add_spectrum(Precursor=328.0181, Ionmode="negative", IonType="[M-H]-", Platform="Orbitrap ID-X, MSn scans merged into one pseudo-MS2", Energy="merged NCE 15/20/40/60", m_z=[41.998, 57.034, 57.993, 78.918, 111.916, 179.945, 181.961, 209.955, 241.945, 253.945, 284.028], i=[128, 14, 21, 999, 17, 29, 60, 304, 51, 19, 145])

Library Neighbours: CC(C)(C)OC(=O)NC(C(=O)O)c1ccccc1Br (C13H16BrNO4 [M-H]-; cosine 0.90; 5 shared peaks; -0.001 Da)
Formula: C13H16BrNO4
Neutral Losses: CO2 (carbon dioxide) to 284.028
Smiles: C(=O)(NC(C(=O)O)c1ccc(Br)cc1)OC(C)(C)C
